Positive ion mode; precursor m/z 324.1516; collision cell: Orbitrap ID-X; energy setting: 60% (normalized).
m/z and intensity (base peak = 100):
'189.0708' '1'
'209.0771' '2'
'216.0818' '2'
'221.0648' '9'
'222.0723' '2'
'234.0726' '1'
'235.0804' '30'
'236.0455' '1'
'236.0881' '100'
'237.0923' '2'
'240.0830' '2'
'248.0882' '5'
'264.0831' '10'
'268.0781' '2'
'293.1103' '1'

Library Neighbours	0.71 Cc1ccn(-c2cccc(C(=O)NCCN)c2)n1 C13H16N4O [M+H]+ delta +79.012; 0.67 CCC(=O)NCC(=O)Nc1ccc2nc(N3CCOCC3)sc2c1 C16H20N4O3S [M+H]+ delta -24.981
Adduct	[M+H]+
Neutral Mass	323.1434
Candidate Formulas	C11H25N5O2S2 (-2.0 ppm), C19H18FN3O (+2.9 ppm), C11H22FN5O3S (+4.9 ppm); 21 CHNOPSFCl formulas within 5 ppm
Formula	C19H18FN3O
Precursor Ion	C19H19FN3O+
Fragments	264.0831 C17H11FNO+, 248.0882 C17H11FN+, 236.0881 C16H11FN+, 235.0804 C16H10FN+, 221.0648 C15H8FN+
Rdbe	12
Class	Indoles
Smiles	CNCc1ccc(-c2[nH]c3cc(F)cc4c3c2CCNC4=O)cc1
Name	Rucaparib
